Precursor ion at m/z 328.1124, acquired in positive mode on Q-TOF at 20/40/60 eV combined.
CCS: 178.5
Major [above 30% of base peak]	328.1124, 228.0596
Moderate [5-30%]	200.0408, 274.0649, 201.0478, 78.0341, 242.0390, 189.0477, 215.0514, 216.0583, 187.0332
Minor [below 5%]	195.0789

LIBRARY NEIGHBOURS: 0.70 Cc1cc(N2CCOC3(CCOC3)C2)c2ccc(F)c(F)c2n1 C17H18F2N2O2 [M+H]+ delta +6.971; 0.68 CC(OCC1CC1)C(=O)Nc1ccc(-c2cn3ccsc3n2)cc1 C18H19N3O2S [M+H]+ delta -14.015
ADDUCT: [M+H]+
NEUTRAL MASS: 327.1041
CANDIDATE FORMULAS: C11H16F3N3O5 (+2.8 ppm), C17H17N3O2S (+3.0 ppm), C18H18NO3P (+8.2 ppm), C22H17NS (-9.3 ppm); 58 CHNOPSFCl formulas within 10 ppm
FORMULA: C17H17N3O2S
FRAGMENTS: 274.0649 C13H12N3O2S+, 228.0596 C12H10N3S+, 200.0408 C11H8N2S+
RDBE: 11
GROUPS: amide, pyridine, thiophene, imidazole
NAME: 2-(cyclopropylmethoxy)-N-[2-(thiophen-2-yl)imidazo[1,2-a]pyridin-3-yl]acetamide
SMILES: c1ccc2nc(-c3cccs3)c(NC(=O)COCC3CC3)n2c1
